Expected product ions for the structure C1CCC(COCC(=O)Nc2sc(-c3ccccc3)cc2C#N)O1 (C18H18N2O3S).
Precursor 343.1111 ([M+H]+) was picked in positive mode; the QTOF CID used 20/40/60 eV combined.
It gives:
67.0550:12 71.0500:5 73.0655:5 83.0496:5 85.0655:100 115.0758:88 155.0610:3 168.0688:5 199.0333:3 201.0486:17 211.0332:4 213.0487:9 214.0330:5 241.0436:15 259.0545:10 343.1119:8
CCS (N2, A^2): 183.7
